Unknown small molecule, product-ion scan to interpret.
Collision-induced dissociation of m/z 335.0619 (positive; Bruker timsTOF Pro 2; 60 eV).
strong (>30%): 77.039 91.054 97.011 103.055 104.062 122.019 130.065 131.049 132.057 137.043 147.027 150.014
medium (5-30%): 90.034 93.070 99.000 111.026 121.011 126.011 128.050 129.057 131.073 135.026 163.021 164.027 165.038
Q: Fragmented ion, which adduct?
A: [M+H]+
Q: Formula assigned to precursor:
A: C16H16ClN2O2S+
Q: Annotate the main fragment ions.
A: 137.043 C8H9S+, 122.019 C7H6S+, 97.011 C5H5S+
Q: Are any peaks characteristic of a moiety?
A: 77.039 = phenyl
Q: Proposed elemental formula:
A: C16H15ClN2O2S
Q: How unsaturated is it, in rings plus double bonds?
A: 10
Q: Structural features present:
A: amide, benzene ring, thiophene, aryl chloride
Q: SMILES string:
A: Cc1ccc(C2CC2C(=O)Nc2ccc(Cl)c(C(N)=O)c2)s1
Q: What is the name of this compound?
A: 2-chloro-5-[2-(5-methylthiophen-2-yl)cyclopropaneamido]benzamide
